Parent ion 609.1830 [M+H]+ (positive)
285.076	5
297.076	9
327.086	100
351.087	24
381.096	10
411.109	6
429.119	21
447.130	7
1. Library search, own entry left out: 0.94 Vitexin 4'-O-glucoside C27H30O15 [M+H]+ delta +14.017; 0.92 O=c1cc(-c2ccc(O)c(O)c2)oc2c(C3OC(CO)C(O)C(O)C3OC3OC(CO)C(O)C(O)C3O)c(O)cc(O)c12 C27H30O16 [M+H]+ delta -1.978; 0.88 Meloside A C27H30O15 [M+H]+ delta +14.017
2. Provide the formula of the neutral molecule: C28H32O15
3. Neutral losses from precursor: C6H12O6 (a hexose) to 429.119
4. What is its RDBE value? 13
5. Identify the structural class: Flavonoid glycosides
6. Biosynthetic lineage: Shikimates and Phenylpropanoids > Flavonoids > Flavones
7. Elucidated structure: C1(O)C(OC2C(c3c(OC)cc4oc(-c5ccc(O)cc5)cc(=O)c4c3O)OC(CO)C(O)C2O)OC(CO)C(O)C1O
8. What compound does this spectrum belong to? Spinosin
9. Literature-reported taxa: Ziziphus jujuba, Ziziphus spina-christi
10. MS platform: Orbitrap ID-X
11. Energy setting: NCE 20%
